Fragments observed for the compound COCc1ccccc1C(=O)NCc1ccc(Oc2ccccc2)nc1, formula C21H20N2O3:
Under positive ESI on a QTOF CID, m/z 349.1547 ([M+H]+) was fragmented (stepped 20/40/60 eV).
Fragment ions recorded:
HIGH, above 30% of base peak: 149.0605 [C9H9O2+] 184.0767 [C12H10NO+]
MID, 5-30%: 77.0396 [C6H5+] 91.0548 [C7H7+] 104.0502 [C7H6N+] 119.0499 [C8H7O+] 156.0816 [C11H10N+] 317.1292 [C20H17N2O2+] 349.1554 [C21H21N2O3+]
LOW, below 5%: 128.0566 129.0705
CCS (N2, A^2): 187.8
